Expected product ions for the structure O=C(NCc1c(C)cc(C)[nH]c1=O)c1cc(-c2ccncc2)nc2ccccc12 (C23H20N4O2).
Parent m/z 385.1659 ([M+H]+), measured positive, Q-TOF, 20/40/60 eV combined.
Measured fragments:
large, >30%: 136.0762 [C8H10NO+],250.0981 [C15H12N3O+],385.1671 [C23H21N4O2+]
medium, 5-30%: 108.0813 [C7H10N+],205.0764 [C14H9N2+],206.0843 [C14H10N2+],207.0909 [C14H11N2+],232.0876 [C15H10N3+]
small, <5%: 222.1029 [C14H12N3+],262.0982 [C16H12N3O+]
